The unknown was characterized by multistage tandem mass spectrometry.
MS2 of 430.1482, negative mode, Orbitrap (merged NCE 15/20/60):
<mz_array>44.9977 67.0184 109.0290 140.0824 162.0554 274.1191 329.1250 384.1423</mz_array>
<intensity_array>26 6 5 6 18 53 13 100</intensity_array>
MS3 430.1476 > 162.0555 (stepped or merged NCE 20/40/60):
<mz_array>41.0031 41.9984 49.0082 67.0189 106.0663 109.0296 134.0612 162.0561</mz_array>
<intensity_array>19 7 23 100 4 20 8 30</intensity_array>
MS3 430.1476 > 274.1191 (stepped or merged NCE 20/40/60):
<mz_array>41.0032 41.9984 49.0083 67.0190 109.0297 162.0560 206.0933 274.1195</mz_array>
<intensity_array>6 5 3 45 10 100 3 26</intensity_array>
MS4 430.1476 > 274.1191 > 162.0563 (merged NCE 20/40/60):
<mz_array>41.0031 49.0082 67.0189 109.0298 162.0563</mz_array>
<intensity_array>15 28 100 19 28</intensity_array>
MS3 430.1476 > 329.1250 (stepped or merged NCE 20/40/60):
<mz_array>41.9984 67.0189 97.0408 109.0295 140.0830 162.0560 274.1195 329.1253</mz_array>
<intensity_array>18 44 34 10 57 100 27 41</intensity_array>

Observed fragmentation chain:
C18H20N7O6- -(C9H12N6O4)-> C9H8NO2-
C18H20N7O6- -(C4H4N4O3)-> C14H16N3O3- -(C5H8N2O)-> C9H8NO2-
{"adduct": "[M+HCOO]-", "formula": "C17H19N7O4", "smiles": "c1ccoc1-c1nc(CC(=O)N2CCN(C(=O)Cn3cnnn3)CC2)c(C)o1"}
